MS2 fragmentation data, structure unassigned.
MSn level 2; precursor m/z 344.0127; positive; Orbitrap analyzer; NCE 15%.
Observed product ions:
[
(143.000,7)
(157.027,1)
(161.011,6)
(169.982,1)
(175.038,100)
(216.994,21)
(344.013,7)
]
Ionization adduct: [M+H]+. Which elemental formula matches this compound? C12H11Cl2N5OS. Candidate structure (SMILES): Cn1cc(Cl)c(C(=O)NNC(=S)Nc2cccc(Cl)c2)n1.
